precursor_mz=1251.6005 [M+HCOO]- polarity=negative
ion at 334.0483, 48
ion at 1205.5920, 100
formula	C58H94O26
fragments	1205.5920 C58H93O26-
class	Triterpenoids
np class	Terpenoids > Triterpenoids > Oleanane triterpenoids
smiles	CC(C)=CC1CC(C)(O)C2C3CCC4C5(C)CCC(OC6OCC(O)C(OC7OC(COC8OC(CO)C(O)C(O)C8O)C(O)C(O)C7OC7OCC(O)C(O)C7O)C6OC6OC(C)C(O)C(O)C6O)C(C)(C)C5CCC4(C)C34COC2(C4)O1
name	Jujuboside A
main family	Rhamnaceae
instrument	Orbitrap ID-X
collision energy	NCE 20%
